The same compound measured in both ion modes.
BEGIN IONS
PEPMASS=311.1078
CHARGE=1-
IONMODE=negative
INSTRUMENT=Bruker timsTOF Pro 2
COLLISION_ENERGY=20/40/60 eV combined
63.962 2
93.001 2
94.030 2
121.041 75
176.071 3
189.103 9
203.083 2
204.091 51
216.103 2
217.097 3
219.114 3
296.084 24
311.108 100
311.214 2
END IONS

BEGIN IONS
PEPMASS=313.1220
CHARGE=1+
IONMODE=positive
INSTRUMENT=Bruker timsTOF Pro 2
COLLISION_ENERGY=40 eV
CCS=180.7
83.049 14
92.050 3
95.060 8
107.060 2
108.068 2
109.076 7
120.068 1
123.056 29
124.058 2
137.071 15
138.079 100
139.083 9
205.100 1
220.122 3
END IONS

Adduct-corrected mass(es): 312.1151 from 311.1078 as [M-H]-; 312.1147 from 313.1220 as [M+H]+.
Q: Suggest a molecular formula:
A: C14H20N2O4S
Q: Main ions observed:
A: from the [M-H]- precursor, 296.084 C13H16N2O4S-; 217.097 C12H13N2O2-; 204.091 C11H12N2O2-; 189.103 C11H13N2O-
Q: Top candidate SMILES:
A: CCS(=O)(=O)Nc1ccc(NC(=O)C2CC2C)cc1OC
